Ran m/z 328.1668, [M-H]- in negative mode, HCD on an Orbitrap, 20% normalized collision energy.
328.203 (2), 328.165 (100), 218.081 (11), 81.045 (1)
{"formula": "C18H23N3O3", "fragments": "218.081 C12H12NO3-", "rdbe": "9", "smiles": "O(C)C(=O)C1=C(C)NC2=C(C(=O)CCC2)C1c1cn(CC)nc1C"}
